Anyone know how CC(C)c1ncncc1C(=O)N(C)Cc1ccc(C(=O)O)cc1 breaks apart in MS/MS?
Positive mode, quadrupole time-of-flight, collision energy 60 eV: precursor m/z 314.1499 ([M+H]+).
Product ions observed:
high [> 30 %]:
77.039 [C6H5+]; 107.049 [C7H7O+]
mid [5–30 %]:
79.055 [C6H7+]; 80.050; 94.066; 104.050 [C7H6N+]; 119.061 [C7H7N2+]; 121.076 [C7H9N2+]; 131.061 [C8H7N2+]; 135.045 [C8H7O2+]; 149.072 [C8H9N2O+]
low [≤ 5 %]:
67.055
Ion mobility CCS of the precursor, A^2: 175.0
